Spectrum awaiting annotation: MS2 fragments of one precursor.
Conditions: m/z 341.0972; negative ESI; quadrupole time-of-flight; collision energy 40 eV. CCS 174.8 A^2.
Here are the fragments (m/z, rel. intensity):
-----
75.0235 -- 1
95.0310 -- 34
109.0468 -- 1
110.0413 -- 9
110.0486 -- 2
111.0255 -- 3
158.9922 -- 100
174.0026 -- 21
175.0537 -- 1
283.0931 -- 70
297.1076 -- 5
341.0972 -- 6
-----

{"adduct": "[M-H]-", "formula": "C15H19FN2O4S", "smiles": "O=C1OCCC1N1CCCC(NS(=O)(=O)c2cccc(F)c2)C1", "name": "3-fluoro-N-[1-(2-oxooxolan-3-yl)piperidin-3-yl]benzene-1-sulfonamide"}
